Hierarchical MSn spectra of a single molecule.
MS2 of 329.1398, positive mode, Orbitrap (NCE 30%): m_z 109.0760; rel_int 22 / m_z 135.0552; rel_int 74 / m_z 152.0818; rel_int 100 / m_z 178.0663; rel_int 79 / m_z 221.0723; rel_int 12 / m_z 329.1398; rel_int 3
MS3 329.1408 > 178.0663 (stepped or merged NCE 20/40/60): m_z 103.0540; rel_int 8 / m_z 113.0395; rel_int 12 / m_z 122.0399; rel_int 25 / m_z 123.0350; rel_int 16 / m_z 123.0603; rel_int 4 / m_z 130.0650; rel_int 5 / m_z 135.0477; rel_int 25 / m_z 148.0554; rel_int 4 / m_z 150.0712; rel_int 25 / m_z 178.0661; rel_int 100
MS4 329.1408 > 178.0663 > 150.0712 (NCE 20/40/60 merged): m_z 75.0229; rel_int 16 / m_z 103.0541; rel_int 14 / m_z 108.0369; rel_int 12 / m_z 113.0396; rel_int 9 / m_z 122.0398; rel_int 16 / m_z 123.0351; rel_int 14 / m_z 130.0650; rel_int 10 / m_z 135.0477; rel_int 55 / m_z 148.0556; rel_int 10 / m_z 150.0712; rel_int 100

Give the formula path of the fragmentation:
C17H18FN4O2+ -(C7H9N3O)-> C10H9FNO+ -(CO)-> C9H9FN+
- The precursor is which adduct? [M+H]+
- What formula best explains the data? C17H17FN4O2
- Which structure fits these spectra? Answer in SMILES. Cc1cccnc1NC(=O)NC1CC(=O)N(c2cccc(F)c2)C1
